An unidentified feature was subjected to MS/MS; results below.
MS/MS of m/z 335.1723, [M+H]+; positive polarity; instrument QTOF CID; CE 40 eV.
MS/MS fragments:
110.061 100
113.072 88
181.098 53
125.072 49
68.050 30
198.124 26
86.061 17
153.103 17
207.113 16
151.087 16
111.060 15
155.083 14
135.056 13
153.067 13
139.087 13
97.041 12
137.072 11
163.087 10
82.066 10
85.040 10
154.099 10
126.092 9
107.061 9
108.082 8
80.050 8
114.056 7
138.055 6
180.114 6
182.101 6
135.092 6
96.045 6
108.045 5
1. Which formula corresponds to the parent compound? C16H22N4O4
2. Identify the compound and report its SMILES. CCn1cc(OC2COCC2NC(=O)Cc2c(C)noc2C)cn1
